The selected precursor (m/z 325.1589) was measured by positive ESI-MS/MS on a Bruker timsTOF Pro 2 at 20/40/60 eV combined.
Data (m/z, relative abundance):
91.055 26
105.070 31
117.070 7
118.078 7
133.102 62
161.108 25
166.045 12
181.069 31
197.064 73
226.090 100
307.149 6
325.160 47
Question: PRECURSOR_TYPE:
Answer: [M+H]+
Question: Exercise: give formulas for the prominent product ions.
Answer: 307.149 C16H23N2O2S+, 226.090 C11H16NO2S+, 197.064 C10H13O2S+, 181.069 C10H13OS+, 166.045 C9H10OS+, 133.102 C10H13+, 118.078 C9H10+, 117.070 C9H9+
Question: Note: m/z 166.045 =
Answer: C9H10OS+
Question: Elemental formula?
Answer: C16H24N2O3S
Question: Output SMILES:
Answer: c1cc(C(C)(C)C)ccc1S(=O)(=O)NCCC(=O)NCC=C
